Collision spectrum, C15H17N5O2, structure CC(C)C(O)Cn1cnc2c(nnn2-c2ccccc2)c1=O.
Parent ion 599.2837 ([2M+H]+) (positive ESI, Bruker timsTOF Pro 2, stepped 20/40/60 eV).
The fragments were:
mz[94.029] = 7.9; mz[100.076] = 8.0; mz[168.056] = 2.6; mz[186.068] = 2.2; mz[210.125] = 6.7; mz[282.134] = 3.5; mz[300.146] = 100.0
